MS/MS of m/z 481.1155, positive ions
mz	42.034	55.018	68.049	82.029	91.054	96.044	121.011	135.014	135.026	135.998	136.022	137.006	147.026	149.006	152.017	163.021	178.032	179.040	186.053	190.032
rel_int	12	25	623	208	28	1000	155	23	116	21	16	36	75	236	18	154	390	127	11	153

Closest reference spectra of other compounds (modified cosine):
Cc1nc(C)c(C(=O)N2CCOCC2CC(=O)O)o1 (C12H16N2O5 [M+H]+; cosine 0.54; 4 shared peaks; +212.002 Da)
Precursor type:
[M+H]+
Elemental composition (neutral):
C21H19F3N4O4S
Canonical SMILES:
Cc1cc(CSc2ccccc2C(=O)NCCNc2ccc(C(F)(F)F)cc2[N+](=O)[O-])on1
Which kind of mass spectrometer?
Orbitrap ID-X
CE:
NCE 60
